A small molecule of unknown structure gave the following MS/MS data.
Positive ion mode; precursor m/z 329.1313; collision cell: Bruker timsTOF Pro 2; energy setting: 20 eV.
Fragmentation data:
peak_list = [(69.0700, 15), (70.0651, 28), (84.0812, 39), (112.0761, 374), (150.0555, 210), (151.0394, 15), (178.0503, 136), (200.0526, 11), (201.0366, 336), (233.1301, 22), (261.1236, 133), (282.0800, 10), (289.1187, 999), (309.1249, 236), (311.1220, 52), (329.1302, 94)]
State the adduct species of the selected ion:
[M+H]+
Molecular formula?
C15H18F2N2O4
Output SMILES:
COc1cccc(C(=O)NC2CCCCNC2=O)c1OC(F)F
